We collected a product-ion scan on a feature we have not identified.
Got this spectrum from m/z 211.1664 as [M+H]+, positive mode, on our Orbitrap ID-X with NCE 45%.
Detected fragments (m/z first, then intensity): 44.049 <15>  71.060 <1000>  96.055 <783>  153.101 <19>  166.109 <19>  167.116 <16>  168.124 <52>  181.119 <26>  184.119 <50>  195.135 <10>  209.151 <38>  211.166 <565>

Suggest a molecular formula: C9H18N6. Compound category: Amines. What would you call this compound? altretamine. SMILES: CN(C)c1nc(N(C)C)nc(N(C)C)n1.
